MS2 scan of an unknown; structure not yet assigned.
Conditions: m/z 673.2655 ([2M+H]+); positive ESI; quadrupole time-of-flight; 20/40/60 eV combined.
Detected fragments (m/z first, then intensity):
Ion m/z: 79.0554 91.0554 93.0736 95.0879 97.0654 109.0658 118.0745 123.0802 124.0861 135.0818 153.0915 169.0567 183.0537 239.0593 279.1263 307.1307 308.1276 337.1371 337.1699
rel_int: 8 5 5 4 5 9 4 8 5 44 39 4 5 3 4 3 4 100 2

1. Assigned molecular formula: C17H18F2N2O3
2. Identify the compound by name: rac-6,7-difluoro-4-[(1R,2S)-2-(oxan-4-yl)cyclopropanecarbonyl]-1,2,3,4-tetrahydroquinoxalin-2-one
3. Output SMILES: O=C1CN(C(=O)C2CC2C2CCOCC2)c2cc(F)c(F)cc2N1
